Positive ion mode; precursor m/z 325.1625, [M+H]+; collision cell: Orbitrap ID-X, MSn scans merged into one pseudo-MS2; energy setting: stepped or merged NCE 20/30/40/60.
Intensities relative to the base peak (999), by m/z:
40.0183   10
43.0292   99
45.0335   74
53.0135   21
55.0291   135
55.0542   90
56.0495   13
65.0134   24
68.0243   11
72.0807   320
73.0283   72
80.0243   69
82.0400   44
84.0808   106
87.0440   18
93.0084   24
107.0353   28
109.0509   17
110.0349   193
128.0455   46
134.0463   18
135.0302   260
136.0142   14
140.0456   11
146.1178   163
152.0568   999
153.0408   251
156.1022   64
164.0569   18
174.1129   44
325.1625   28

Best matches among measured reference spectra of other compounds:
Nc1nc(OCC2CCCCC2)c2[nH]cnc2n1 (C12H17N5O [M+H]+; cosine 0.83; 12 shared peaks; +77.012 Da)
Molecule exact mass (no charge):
324.1546
Possible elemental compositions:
C13H26ClFN4S (+0.5 ppm), C13H20N6O4 (+1.9 ppm), C18H25FO2S (-2.2 ppm), C14H16N10 (-2.2 ppm), C11H25FN6S2 (-4.3 ppm); 14 CHNOPSFCl formulas within 5 ppm
Formula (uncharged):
C13H20N6O4
Annotate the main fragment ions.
152.0568 C5H6N5O+, 146.1178 C7H16NO2+, 135.0302 C5H3N4O+, 84.0808 C5H10N+, 73.0283 C3H5O2+, 72.0807 C4H10N+, 55.0542 C4H7+, 45.0335 C2H5O+
Can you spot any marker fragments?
152.0568 = protonated guanine, 72.0807 = valine immonium
What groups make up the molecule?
ester; primary amine; imidazole; pyrimidine
Proposed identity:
Valacyclovir
Connectivity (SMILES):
C(=O)(OCCOCn1cnc2c(=O)nc(N)[nH]c21)C(N)C(C)C
